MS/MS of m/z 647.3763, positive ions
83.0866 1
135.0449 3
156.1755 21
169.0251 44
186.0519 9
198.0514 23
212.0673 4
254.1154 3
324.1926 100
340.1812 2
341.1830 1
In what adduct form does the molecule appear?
[2M+H]+
What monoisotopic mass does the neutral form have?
323.1845
Deduce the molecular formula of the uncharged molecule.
C16H25N3O4
Fragment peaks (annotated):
324.1926 C16H26N3O4+; 212.0673 C8H10N3O4+; 198.0514 C7H8N3O4+; 186.0519 C6H8N3O4+; 156.1755 C10H22N+
Molecular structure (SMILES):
COc1c(C(=O)N2CCC(C)(C)CC(C)(C)C2)[nH]c(=O)[nH]c1=O
Instrument:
Bruker timsTOF Pro 2
Collision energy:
60 eV
CCS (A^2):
253.3
